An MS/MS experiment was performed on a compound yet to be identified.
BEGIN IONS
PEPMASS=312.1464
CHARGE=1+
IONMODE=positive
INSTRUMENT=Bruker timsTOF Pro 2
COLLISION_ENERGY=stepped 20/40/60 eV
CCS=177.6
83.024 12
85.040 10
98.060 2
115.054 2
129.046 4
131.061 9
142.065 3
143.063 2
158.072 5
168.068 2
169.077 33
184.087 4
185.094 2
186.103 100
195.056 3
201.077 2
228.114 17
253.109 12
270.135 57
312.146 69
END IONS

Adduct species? [M+H]+. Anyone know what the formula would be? C16H17N5O2. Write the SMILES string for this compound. CC(=O)NC1(c2nc(C)no2)CCN(c2ccc(C#N)cc2)C1.
